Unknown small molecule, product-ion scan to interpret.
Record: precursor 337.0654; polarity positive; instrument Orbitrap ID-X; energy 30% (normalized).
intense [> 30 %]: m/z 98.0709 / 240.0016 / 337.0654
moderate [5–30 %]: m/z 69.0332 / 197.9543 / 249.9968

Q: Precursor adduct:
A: [M+H]+
Q: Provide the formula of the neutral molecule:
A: C14H17BrN4O
Q: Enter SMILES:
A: Cc1nc(C)n(CC(C)C(=O)Nc2ccc(Br)cc2)n1
Q: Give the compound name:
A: N-(4-bromophenyl)-3-(3,5-dimethyl-1H-1,2,4-triazol-1-yl)-2-methylpropanamide
